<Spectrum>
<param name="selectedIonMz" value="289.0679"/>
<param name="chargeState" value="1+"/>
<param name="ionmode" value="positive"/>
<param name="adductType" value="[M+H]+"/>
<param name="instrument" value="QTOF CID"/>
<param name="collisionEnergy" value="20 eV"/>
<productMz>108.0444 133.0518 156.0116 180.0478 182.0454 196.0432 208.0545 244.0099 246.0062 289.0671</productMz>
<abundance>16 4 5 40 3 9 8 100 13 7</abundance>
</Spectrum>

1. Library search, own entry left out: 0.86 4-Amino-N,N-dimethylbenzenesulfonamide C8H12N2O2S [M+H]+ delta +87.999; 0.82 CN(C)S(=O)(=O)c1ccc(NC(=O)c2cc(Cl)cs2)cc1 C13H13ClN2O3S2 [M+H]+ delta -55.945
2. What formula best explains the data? C11H16N2O3S2
3. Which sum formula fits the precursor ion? C11H17N2O3S2+
4. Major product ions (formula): 244.0099 C9H10NO3S2+; 180.0478 C9H10NOS+; 156.0116 C6H6NO2S+; 133.0518 C8H7NO+
5. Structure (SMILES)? CSCC(=O)Nc1ccc(S(=O)(=O)N(C)C)cc1
